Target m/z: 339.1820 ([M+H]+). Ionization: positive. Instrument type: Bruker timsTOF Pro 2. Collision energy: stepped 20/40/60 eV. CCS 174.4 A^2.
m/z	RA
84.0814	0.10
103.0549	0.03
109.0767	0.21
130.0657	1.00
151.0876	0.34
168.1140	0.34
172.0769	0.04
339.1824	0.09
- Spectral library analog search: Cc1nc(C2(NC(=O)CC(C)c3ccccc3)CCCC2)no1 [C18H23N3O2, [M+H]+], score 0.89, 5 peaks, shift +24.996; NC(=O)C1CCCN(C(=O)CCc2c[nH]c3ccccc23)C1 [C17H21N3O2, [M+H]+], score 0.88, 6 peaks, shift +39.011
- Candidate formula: C19H22N4O2
- Proposed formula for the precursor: C19H23N4O2+
- Substructure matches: amide, benzene ring, indole
- Tentative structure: Cc1nc(C2(NC(=O)CCc3c[nH]c4ccccc34)CCCC2)no1
